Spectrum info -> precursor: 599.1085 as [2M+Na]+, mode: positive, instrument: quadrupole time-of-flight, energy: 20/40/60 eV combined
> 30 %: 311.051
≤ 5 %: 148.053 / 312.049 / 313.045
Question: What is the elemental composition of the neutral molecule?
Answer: C11H16N2O3S2
